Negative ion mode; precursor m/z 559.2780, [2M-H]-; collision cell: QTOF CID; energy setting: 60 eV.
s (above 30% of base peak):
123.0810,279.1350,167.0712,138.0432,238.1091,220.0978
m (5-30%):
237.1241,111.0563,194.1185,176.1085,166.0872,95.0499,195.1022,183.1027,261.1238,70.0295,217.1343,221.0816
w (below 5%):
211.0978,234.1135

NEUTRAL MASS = 280.1423
FORMULA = C14H20N2O4
SMILES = Cc1noc(C)c1NC(=O)CC1CCC(C(=O)O)CC1
